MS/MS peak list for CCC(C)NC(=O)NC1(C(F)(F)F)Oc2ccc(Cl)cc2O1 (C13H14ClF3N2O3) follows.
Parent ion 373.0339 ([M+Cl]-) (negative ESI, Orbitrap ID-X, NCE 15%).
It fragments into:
strong (>30%): 142.9899 337.0573 [C13H13ClF3N2O3-]
medium (5-30%): 178.9478
weak (<5%): 189.0659 219.0765
